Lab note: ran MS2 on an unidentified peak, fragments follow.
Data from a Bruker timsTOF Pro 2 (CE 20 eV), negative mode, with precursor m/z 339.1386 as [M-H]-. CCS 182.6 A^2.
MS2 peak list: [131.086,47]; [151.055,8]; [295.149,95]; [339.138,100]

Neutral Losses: CO2 (carbon dioxide) to 295.149
Formula: C16H24N2O4S
Smiles: O=S(=O)(N1CC(C(=O)O)C(c2ccc(C)cc2)C1)N(C)C(C)C
